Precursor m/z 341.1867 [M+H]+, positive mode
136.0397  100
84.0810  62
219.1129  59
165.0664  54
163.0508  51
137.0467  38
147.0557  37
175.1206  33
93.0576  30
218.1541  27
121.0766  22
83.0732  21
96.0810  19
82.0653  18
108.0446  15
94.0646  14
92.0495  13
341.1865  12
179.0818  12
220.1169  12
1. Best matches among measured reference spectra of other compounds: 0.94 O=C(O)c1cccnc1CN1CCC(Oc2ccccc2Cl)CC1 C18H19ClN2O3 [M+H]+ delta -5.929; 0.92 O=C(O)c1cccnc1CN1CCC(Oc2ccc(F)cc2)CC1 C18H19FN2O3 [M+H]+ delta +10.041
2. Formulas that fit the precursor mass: C14H30Cl2N4O (-0.7 ppm), C20H24N2O3 (+2.1 ppm), C14H26F2N2O5 (-4.6 ppm); 41 CHNOPSFCl formulas within 10 ppm
3. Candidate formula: C20H24N2O3
4. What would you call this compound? 2-{[4-(2,5-dimethylphenoxy)piperidin-1-yl]methyl}pyridine-3-carboxylic acid
5. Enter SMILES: Cc1ccc(C)c(OC2CCN(Cc3ncccc3C(=O)O)CC2)c1
6. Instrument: Bruker timsTOF Pro 2
7. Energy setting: 40 eV
8. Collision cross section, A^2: 187.4
